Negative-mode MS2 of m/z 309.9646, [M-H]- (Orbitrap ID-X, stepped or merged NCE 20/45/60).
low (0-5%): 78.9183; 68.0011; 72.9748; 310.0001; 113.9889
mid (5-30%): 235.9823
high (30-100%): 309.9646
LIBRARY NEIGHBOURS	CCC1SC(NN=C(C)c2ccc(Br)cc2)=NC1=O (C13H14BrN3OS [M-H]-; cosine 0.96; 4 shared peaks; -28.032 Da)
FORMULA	C11H10BrN3OS
FRAGMENTS	235.9823 C9H7BrN3-; 78.9183 Br-
DIAGNOSTIC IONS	78.9183 = bromide
SMILES	CC(=NNC1=NC(=O)CS1)c1ccc(Br)cc1
